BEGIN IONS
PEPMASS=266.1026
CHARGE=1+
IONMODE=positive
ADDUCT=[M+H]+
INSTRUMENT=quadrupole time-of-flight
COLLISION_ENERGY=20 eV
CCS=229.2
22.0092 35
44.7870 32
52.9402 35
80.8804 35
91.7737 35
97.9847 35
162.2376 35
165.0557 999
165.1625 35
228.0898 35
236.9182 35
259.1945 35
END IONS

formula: C13H15NO5
precursor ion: C13H16NO5+
smiles: COc1ccc(C(=O)NC2(C(=O)O)CC2)c(OC)c1
name: 1-(2,4-dimethoxybenzamido)cyclopropane-1-carboxylic acid
